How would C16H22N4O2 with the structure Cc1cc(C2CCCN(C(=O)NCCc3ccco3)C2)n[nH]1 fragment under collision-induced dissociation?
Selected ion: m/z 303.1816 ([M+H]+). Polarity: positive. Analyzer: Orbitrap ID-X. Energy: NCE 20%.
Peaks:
| MZ | INTENSITY (%) |
| :-: | :-: |
| 136.075 | 52 |
| 159.080 | 3 |
| 166.134 | 4 |
| 192.113 | 100 |
| 209.140 | 7 |
| 303.183 | 15 |
